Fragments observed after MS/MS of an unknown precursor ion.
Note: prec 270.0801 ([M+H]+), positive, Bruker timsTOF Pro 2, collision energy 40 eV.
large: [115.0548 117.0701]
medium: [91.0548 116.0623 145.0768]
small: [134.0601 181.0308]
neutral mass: 269.0722
precursor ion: C12H16NO4S+
fragments: 117.0701 C9H9+; 116.0623 C9H8+; 115.0548 C9H7+; 91.0548 C7H7+
formula: C12H15NO4S
rdbe: 6
smiles: CN(CC(=O)O)S(=O)(=O)c1ccc2c(c1)CCC2
